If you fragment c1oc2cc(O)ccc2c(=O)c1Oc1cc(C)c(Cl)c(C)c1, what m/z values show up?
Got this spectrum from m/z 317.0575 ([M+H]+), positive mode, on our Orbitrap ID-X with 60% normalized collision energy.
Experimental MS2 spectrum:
Major (>30%)	103.054 [C8H7+] / 121.028
Moderate (5-30%)	65.038 / 95.049 / 104.062 [C8H8+] / 105.070 [C8H9+] / 120.020 / 137.023 / 139.031 [C8H8Cl+] / 162.031 [C9H6O3+] / 167.034 / 179.034 [C9H7O4+]
